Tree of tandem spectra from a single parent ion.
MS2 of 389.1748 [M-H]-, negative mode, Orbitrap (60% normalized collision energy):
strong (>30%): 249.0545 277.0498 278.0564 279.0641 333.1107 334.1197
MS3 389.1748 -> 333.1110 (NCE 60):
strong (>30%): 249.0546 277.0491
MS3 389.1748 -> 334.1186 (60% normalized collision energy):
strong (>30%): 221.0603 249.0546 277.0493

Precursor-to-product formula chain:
C25H25O4- -(C4H8)-> C21H17O4-
C25H25O4- -(C4H7)-> C21H18O4-
Formula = C25H26O4
Np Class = Shikimates and Phenylpropanoids > Isoflavonoids > Isoflavones
Name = Erysubin f
Smiles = C(C)(C)=CCc1cc(-c2coc3c(CC=C(C)C)c(O)ccc3c2=O)ccc1O
